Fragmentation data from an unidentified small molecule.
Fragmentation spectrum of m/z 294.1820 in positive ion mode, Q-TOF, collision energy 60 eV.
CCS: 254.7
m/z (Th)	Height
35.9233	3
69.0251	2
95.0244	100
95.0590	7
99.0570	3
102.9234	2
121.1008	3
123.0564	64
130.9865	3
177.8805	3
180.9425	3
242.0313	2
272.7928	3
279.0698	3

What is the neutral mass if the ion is [M+H]+? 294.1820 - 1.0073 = 293.1747 Da.
Entry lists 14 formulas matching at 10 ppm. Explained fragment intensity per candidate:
C12H24FN3O4 -1.2 ppm, 83%
C15H23N3O3 +2.7 ppm, 88%
C13H28NO4P -3.0 ppm, 82%
C14H28ClNO3 -3.6 ppm, 82%
C8H20FN9O2 +7.9 ppm, 88%
Result: C15H23N3O3 (+2.7 ppm, RDBE 6). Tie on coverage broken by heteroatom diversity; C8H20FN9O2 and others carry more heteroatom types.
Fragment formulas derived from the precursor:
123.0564 C6H7N2O+, loss of C9H17NO2
95.0590 C5H7N2+, loss of C10H17NO3
95.0244 C4H3N2O+, loss of C11H21NO2
The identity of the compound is CCn1cc(C(=O)NCC(C(=O)O)C2CCCCC2)cn1, formula C15H23N3O3.
